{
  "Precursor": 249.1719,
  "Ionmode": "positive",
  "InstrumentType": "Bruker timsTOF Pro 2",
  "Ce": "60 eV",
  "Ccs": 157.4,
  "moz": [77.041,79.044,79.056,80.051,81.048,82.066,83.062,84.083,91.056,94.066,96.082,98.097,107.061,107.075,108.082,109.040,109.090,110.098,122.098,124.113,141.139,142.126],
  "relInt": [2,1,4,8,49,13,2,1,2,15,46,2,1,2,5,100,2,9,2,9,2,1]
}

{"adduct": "[M+H]+", "formula": "C13H20N4O", "precursor_ion": "C13H21N4O+", "smiles": "Cc1nc(C(=O)N2CCC3CCN(C)CC32)c[nH]1", "name": "rac-4-[(3aR,7aS)-6-methyl-octahydro-1H-pyrrolo[2,3-c]pyridine-1-carbonyl]-2-methyl-1H-imidazole"}
